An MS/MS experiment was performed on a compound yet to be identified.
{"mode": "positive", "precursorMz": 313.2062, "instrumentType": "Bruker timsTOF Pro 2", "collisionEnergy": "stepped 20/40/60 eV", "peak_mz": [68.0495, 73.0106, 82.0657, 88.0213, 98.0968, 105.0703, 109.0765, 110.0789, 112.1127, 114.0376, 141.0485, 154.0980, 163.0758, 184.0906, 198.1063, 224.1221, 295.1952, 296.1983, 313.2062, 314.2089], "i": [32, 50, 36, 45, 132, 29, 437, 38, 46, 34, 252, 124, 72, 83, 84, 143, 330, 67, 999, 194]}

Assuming [M+H]+, subtracting the adduct gives 313.2062 - 1.0073 = 312.1989 Da for the neutral.
Q: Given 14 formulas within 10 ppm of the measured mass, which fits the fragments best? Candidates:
C15H28N4OS +1.7 ppm, 83%
C17H29ClN2O +6.7 ppm, 50%
C16H29N2O2P +7.2 ppm, 50%
C15H25FN4O2 +8.9 ppm, 70%
C15H25FN4O2 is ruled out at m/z 141.0485, a fragment that C15H28N4OS explains as C6H9N2S+.
Final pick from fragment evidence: C15H28N4OS, at +1.7 ppm, RDBE 4.
Consistent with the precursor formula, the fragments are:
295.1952 C15H27N4S+, loss of water (H2O)
224.1221 C11H18N3S+, loss of C4H11NO
141.0485 C6H9N2S+, loss of C9H20N2O
109.0765 C6H9N2+, loss of C9H20N2OS
98.0968 C6H12N+, loss of C9H17N3OS
For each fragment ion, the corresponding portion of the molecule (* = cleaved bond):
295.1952 *C(C)(C)CN1CCN(c2nc(C(C)(C)C)ns2)CC1C
224.1221 *CCN(CC(*)C)c1nc(C(C)(C)C)ns1
141.0485 *c1nc(C(C)(C)C)ns1
109.0765 *CN1CCN(*)CC1C
The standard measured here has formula C15H28N4OS and structure CC1CN(c2nc(C(C)(C)C)ns2)CCN1CC(C)(C)O.
